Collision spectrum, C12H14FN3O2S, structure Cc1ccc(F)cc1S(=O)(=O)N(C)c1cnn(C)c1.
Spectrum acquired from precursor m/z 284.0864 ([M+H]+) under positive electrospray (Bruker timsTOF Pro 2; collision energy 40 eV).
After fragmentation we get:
moz = [110.071, 96.056, 83.060, 69.045, 84.068, 70.052, 93.045, 68.050];
intensity = [100, 21, 15, 10, 6, 3, 3, 2];
